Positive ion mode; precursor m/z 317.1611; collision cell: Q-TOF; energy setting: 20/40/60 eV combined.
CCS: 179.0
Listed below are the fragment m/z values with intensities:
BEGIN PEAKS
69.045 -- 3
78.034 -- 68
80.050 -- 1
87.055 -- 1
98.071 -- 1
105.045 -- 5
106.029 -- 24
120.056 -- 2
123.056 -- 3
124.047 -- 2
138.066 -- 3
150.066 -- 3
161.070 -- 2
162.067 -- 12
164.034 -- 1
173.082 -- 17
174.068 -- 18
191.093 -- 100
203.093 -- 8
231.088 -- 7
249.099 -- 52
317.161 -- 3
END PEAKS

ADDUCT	[M+H]+
FORMULA	C16H20N4O3
GROUPS	amide; pyridine
SMILES	O=C(COC1CCCC1)NCCc1noc(-c2ccccn2)n1
